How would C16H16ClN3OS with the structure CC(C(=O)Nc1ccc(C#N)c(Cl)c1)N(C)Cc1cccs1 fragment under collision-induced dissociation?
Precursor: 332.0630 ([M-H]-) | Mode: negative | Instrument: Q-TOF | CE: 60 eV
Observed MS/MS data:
strong [over 30%]	115.0305 [C7H3N2-]	151.0069 [C7H4ClN2-]	189.9940 [C9H3ClN2O-]	205.0177 [C10H6ClN2O-]
medium [5 to 30%]	88.0196 [C6H2N-]
weak [up to 5%]	110.0076 [C5H4NS-]	170.0494
